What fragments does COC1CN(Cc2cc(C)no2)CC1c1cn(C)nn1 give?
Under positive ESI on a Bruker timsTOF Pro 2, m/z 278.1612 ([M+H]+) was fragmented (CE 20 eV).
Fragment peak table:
94.065 / 6 [C6H8N+] | 96.045 / 12 [C5H6NO+] | 107.061 / 12 [C6H7N2+] | 111.069 / 4 | 122.084 / 19 [C7H10N2+] | 126.092 / 24 | 135.093 / 4 [C8H11N2+] | 136.100 / 4 [C8H12N2+] | 195.125 / 57 [C9H15N4O+] | 203.106 / 18 | 246.136 / 5 [C12H16N5O+] | 278.162 / 100 [C13H20N5O2+]
Ion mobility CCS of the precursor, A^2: 166.1
